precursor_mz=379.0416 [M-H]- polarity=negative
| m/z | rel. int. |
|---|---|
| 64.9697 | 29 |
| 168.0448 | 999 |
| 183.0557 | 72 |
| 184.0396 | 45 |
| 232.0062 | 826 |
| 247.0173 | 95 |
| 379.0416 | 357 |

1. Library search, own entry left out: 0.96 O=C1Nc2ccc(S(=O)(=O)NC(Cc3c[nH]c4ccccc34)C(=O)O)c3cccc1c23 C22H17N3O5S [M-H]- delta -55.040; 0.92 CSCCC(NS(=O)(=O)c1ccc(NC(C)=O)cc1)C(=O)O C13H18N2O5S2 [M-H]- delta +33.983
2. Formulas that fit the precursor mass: C16H11ClF2N4O3 (+0.3 ppm), C20H14ClN2O2P (+1.9 ppm), C20H8N6OS (+2.2 ppm), C16H16N2O5S2 (-3.1 ppm), C12H17F4O5PS (+4.8 ppm); 96 CHNOPSFCl formulas within 5 ppm
3. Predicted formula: C16H16N2O5S2
4. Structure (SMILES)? CSCCC(NS(=O)(=O)c1ccc2c3c(cccc13)C(=O)N2)C(=O)O
5. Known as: methyl-N-[(2-oxo-1,2-dihydrobenzo[cd]indol-6-yl)sulfonyl]homocysteine
6. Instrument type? Orbitrap ID-X
7. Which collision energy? NCE 20/30/60 merged
